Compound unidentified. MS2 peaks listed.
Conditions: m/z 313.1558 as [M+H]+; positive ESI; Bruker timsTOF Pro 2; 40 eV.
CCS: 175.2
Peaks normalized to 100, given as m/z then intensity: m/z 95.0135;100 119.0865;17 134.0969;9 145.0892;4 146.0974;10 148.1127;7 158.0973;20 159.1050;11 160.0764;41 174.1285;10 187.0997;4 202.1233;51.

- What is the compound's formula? C18H20N2O3
- Which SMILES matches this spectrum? Cc1cc(C)c(N2CCC(NC(=O)c3ccoc3)C2=O)c(C)c1
- Which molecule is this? N-[2-oxo-1-(2,4,6-trimethylphenyl)pyrrolidin-3-yl]furan-3-carboxamide
